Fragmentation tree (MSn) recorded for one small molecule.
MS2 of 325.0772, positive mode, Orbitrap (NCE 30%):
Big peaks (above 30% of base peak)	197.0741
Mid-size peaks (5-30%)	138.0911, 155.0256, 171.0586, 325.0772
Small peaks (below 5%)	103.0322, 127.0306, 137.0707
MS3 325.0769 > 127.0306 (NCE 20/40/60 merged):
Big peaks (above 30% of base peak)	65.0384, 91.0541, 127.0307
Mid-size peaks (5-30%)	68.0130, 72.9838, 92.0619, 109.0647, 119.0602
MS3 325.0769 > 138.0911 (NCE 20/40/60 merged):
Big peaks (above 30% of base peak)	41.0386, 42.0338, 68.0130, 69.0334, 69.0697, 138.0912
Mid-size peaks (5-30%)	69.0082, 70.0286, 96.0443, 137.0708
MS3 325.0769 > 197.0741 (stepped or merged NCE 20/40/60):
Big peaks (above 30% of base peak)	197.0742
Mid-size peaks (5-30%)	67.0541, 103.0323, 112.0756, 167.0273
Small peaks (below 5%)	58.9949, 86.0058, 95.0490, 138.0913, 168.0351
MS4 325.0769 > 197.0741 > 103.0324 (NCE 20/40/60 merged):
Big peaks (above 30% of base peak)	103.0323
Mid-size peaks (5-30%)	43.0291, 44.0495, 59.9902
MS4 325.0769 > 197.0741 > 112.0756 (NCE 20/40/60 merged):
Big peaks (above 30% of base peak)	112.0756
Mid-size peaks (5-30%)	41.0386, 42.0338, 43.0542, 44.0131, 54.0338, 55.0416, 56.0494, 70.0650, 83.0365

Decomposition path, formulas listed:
C15H18ClN2O2S+ -(C8H10N2O2S)-> C7H8Cl+
C15H18ClN2O2S+ -(C6H5ClO)-> C9H13N2OS+
Which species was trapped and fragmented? [M+H]+. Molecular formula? C15H17ClN2O2S. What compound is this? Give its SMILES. CCCc1cc(=O)nc(SCCOc2ccc(Cl)cc2)[nH]1.
